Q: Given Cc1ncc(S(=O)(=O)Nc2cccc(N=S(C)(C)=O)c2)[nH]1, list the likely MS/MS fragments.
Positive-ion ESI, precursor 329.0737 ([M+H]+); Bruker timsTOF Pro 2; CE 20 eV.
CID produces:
30-100%: [184.067 [C8H12N2OS+] 251.061 329.074 [C12H17N4O3S2+]]
5-30%: [129.012 [C4H5N2OS+] 145.007 [C4H5N2O2S+] 146.072 147.023 187.099]
CCS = 169.0
